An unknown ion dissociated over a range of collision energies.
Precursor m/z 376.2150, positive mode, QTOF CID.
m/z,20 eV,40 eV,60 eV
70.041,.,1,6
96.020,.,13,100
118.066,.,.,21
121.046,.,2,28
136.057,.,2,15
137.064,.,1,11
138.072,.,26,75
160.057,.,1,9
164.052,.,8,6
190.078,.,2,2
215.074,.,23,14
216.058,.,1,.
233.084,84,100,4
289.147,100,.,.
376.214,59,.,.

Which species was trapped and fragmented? [M+H]+
Assign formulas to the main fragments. 289.147 C15H18FN4O+; 233.084 C11H10FN4O+; 215.074 C11H8FN4+; 138.072 C8H9FN+; 137.064 C8H8FN+; 136.057 C8H7FN+; 121.046 C8H6F+
Deduce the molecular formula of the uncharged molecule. C19H26FN5O2
SMILES: CC(C)(C)n1cnc(C(=O)NCC(c2ccc(F)cc2)N2CCOCC2)n1
